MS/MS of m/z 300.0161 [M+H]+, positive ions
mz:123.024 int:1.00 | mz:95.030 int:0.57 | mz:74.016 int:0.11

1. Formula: C12H10FNO3S2
2. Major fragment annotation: 123.024 C7H4FO+; 95.030 C6H4F+
3. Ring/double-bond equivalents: 8
4. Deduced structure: CS(=O)(=O)c1ccsc1NC(=O)c1cccc(F)c1
5. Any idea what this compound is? 3-fluoro-N-(3-methanesulfonylthiophen-2-yl)benzamide
6. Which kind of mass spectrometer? Bruker timsTOF Pro 2
7. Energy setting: 40 eV
8. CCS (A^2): 162.4
